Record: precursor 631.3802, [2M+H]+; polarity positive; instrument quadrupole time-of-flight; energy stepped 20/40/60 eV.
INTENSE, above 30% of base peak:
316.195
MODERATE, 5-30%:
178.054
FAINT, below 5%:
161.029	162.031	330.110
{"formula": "C16H29NO3S", "fragments": "316.195 C16H30NO3S+, 178.054 C6H12NO3S+, 161.029 C6H9O3S+", "groups": "amide; sulfone", "smiles": "C1(NC(=O)CC2CCS(=O)(=O)C2)CC(C)(C)CC(C)(C)C1"}
